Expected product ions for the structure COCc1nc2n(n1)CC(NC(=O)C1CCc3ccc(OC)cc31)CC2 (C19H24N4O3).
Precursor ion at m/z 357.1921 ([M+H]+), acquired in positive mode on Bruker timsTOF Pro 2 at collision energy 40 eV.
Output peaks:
134.072 (100, C7H8N3+), 136.088 (28, C7H10N3+), 145.066 (22, C10H9O+), 147.081 (22, C10H11O+), 151.099 (5, C7H11N4+), 154.098 (11, C7H12N3O+), 159.081 (6, C11H11O+), 173.061 (15, C11H9O2+), 179.094 (17, C8H11N4O+), 280.146 (16, C17H18N3O+), 297.172 (38, C17H21N4O+), 325.167 (22, C18H21N4O2+)
Ion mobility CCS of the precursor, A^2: 185.9
